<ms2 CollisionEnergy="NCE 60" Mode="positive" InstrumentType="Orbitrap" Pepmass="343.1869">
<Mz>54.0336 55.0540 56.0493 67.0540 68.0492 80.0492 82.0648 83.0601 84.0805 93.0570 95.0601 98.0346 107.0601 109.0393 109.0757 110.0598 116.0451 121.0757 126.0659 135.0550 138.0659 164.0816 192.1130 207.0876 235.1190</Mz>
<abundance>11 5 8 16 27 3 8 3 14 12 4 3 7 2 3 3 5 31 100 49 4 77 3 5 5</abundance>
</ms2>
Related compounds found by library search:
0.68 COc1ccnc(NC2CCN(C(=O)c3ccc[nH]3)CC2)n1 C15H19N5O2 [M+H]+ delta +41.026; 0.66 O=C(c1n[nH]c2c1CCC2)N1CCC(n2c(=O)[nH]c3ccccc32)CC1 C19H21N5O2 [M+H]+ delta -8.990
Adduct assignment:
[M+H]+
Deduce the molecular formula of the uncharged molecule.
C17H22N6O2
Which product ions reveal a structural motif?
84.0805 = tetrahydropyridinium (piperidine type)
Functional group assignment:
urea; pyridine; piperidine
Any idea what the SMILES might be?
O=C(NCc1ccncc1)N1CCC(n2nc(C3CC3)[nH]c2=O)CC1
